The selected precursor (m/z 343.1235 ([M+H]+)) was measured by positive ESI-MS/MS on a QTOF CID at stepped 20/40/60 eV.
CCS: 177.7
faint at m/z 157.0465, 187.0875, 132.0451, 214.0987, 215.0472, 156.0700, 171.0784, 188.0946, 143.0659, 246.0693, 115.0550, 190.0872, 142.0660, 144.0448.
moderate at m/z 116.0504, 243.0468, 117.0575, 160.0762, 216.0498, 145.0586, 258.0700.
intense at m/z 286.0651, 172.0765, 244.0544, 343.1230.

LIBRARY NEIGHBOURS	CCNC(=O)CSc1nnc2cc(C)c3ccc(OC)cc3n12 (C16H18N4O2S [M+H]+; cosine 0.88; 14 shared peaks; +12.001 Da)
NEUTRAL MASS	342.1150
FORMULA	C17H18N4O2S
FRAGMENTS	286.0651 C14H12N3O2S+, 258.0700 C13H12N3OS+, 244.0544 C12H10N3OS+
SMILES	COc1ccc2c(C)cc3nnc(SCC(=O)NC4CC4)n3c2c1
